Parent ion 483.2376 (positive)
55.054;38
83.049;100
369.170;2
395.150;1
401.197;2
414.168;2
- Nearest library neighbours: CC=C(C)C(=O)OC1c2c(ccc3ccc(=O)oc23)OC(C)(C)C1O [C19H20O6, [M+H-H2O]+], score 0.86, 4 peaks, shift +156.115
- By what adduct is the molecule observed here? [M+H-H2O]+
- Formula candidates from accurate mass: C28H36O8 (-0.3 ppm), C22H42Cl2N2O6 (-2.2 ppm), C14H33F5N10O2S (-4.0 ppm); 116 CHNOPSFCl formulas within 5 ppm
- Which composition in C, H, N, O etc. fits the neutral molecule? C28H36O8
- Major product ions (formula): 83.049 C5H7O+; 55.054 C4H7+
- Which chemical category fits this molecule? Phenylpropanoids and polyketides / Tannins
- Putative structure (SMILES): CC=C(C)C(=O)Oc1c(OC)c(OC)cc2c1-c1c(cc(OC)c(OC)c1OC)CC(C)(O)C(C)C2
- Typical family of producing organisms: Schisandraceae
- Instrument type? Orbitrap ID-X
- Energy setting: NCE 30
